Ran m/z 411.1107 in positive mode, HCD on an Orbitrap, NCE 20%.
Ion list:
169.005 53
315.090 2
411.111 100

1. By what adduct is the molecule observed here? [M+H]+
2. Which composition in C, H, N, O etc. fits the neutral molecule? C22H19ClN2O4
3. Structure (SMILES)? c1c(Cl)ccc(OC)c1C(=O)Nc1ccc2c(c1)CCCN2C(=O)c1ccco1
